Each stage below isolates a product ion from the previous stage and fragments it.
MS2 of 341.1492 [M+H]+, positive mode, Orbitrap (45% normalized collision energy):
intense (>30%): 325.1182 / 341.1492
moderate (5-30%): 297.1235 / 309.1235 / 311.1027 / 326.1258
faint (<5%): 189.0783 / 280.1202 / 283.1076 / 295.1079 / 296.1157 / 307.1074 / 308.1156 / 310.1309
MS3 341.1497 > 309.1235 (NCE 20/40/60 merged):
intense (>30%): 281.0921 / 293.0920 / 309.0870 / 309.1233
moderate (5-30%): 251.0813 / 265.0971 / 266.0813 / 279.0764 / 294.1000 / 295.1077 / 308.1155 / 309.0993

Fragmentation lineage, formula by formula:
C19H21N2O4+ -(CH4O)-> C18H17N2O3+
FORMULA	C19H20N2O4
SMILES	COc1cc(N)c(-c2ccc3cc(OC)c(OC)cc3n2)cc1OC
